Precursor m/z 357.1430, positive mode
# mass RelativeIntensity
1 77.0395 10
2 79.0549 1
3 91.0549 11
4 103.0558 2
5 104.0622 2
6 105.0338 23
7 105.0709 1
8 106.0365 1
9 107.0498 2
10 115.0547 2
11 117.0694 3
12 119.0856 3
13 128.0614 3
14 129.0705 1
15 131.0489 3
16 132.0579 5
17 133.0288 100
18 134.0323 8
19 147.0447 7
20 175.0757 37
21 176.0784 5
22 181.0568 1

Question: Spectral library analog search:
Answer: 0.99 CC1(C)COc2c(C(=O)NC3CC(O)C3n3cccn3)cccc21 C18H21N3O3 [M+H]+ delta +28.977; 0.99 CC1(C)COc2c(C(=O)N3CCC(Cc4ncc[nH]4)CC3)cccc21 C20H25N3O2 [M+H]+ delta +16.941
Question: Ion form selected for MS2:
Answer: [M+H]+
Question: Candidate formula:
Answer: C17H19F3N2O3
Question: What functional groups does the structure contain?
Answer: amide, lactam, benzene ring, piperazine, trifluoromethyl
Question: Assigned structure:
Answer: CC1(C)COc2c(C(=O)N3CCN(CC(F)(F)F)C(=O)C3)cccc21
Question: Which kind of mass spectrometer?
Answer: Bruker timsTOF Pro 2
Question: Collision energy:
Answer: 60 eV
Question: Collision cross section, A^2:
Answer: 180.8
